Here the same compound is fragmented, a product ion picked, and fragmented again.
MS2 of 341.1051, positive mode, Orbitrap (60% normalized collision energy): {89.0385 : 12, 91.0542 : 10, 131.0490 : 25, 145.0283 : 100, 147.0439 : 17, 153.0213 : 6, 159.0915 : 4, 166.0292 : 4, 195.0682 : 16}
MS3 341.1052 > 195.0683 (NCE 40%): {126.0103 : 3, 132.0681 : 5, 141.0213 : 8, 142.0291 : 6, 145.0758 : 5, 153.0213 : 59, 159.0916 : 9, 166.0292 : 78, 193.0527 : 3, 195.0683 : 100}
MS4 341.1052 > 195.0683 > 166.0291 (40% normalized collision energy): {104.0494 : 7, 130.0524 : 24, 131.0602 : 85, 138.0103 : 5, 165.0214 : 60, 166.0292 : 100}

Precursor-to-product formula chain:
C19H18ClN2O2+ -(C9H6O2)-> C10H12ClN2+ -(C2H5)-> C8H7ClN2+
ADDUCT	[M+H]+
FORMULA	C19H17ClN2O2
SMILES	O=C(Nc1cccc(Cl)c1N1CCCC1)c1cc2ccccc2o1
